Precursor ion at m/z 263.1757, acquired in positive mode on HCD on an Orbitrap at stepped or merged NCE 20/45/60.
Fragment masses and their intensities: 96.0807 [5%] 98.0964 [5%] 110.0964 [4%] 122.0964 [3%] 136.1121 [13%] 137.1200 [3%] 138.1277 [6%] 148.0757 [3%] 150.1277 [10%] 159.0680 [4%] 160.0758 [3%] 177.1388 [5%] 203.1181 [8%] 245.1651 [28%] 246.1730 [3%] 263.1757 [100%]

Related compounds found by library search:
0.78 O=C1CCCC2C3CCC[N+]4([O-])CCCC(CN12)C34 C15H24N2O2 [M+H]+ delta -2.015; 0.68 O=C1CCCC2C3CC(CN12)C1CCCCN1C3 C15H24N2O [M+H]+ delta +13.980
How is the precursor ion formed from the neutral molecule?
[M+H]+
What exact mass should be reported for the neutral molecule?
262.1681
Candidate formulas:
C15H22N2O2 (+1.1 ppm), C8H22N8S (-1.5 ppm), C12H23FN2O3 (-3.2 ppm), C10H23ClN6 (+4.4 ppm)
What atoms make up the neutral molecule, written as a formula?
C15H22N2O2
Observed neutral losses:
H2O (water) to 245.1651
Any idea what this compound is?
Oxysophocarpine
Resolved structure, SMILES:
O=C1C=CCC2C3CCC[N+]4([O-])CCCC(CN12)C34
